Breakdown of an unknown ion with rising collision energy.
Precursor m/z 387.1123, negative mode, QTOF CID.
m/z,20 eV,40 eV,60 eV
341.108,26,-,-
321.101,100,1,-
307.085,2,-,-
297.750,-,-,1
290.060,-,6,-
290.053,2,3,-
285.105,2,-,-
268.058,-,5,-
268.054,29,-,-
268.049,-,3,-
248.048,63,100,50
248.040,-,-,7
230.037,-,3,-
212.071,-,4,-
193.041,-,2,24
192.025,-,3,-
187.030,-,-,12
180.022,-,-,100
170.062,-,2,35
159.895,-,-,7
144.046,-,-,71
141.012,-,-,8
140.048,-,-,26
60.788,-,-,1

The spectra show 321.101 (C16H18ClN2O3-) as the strongest signal at low energy, with 180.022 (C9H7ClNO-) taking its place at high energy.
1. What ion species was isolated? [M+HCOO]-
2. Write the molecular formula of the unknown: C16H20ClFN2O3
3. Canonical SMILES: CNC(=O)CC1(O)CCCN(C(=O)c2ccc(C)c(Cl)c2F)C1
4. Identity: 2-[1-(3-chloro-2-fluoro-4-methylbenzoyl)-3-hydroxypiperidin-3-yl]-N-methylacetamide
